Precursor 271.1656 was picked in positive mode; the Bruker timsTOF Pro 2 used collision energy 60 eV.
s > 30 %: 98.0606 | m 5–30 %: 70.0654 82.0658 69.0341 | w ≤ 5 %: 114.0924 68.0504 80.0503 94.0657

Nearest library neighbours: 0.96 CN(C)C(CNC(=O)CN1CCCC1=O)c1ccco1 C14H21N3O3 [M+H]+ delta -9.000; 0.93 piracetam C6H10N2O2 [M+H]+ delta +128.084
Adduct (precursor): [M+H]+
Which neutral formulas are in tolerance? C13H22N2O4 (+1.4 ppm), C10H23FN2O5 (-2.9 ppm), C8H23ClN6O2 (+4.5 ppm), C11H19FN6O (-7.8 ppm), C13H22F4O (-8.7 ppm); 12 CHNOPSFCl formulas within 10 ppm
Formula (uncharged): C13H22N2O4
Fragmentation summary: 98.0606 C5H8NO+, 82.0658 C5H8N+, 70.0654 C4H8N+
What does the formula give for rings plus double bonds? 4
Propose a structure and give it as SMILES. COCC1CC(OC)CN1C(=O)CN1CCCC1=O
